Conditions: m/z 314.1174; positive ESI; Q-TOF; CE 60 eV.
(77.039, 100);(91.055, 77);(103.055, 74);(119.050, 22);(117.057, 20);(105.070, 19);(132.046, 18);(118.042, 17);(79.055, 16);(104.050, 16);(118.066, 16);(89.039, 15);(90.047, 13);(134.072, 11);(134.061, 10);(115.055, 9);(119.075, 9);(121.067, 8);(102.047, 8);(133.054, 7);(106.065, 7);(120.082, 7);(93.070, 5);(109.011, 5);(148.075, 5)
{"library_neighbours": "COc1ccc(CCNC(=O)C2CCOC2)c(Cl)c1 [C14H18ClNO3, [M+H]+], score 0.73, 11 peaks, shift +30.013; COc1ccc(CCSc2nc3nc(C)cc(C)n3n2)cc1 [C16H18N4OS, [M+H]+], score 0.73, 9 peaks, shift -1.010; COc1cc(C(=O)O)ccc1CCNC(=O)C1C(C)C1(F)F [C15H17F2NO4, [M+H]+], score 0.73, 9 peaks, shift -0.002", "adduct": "[M+H]+", "neutral_mass": "313.1096", "candidate_formulas": "C21H15NO2 (-0.5 ppm), C13H19N3O4S (+1.6 ppm), C15H21Cl2N3 (-3.6 ppm), C15H20ClNO4 (+6.5 ppm), C10H23N3O4S2 (-9.2 ppm); 47 CHNOPSFCl formulas within 10 ppm", "formula": "C13H19N3O4S", "precursor_ion": "C13H20N3O4S+", "smiles": "C=CCNC(=O)NCCc1ccc(OC)c(S(N)(=O)=O)c1"}
